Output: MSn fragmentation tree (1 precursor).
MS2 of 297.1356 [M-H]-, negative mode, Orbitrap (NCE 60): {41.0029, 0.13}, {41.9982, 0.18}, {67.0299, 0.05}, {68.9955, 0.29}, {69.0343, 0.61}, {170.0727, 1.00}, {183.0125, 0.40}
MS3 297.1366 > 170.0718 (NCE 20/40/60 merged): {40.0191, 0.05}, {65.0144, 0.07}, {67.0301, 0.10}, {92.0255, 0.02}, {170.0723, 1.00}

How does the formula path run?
C16H17N4O2- -(C6H9NO2)-> C10H8N3-
Top-ranked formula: C16H18N4O2. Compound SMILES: NC(=O)C1(O)CCN(c2ccnc(-c3ccccc3)n2)CC1.
